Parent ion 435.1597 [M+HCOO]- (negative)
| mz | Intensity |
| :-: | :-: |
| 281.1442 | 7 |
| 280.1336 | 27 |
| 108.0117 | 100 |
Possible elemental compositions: C20H26N2O4S (+0.4 ppm), C11H26N4O11 (+4.3 ppm), C16H19F5N6 (+6.1 ppm), C10H21F3N8O5 (+7.2 ppm); 116 CHNOPSFCl formulas within 10 ppm
Which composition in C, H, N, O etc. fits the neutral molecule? C20H26N2O4S
Key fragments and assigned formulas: 280.1336 C18H18NO2-; 108.0117 C2H6NO2S-
Structure, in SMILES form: C(=O)(NC1CCc2ccc(C(C)C)cc21)c1cc(S(=O)(=O)N(C)C)oc1C
Instrument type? Bruker timsTOF Pro 2
Collision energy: 40 eV
Collision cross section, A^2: 206.8
